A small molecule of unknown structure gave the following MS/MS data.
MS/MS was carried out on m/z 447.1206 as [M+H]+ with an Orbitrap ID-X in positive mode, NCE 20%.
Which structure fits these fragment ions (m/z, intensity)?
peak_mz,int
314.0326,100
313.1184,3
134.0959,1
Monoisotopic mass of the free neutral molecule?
446.1146
Peak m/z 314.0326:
C15H9ClN3O3+
Predicted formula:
C24H19ClN4O3
Canonical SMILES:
O=C(Cn1cccc(-c2nc(-c3ccc(Cl)cc3)no2)c1=O)N1CCCc2ccccc21
